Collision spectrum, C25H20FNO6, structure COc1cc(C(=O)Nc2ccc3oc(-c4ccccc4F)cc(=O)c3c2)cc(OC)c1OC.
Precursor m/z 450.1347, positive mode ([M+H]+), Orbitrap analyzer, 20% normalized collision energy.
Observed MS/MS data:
169.0857,"0.03"
195.0650,"0.08"
240.0688,"0.06"
282.0562,"0.08"
450.1338,"1.00"
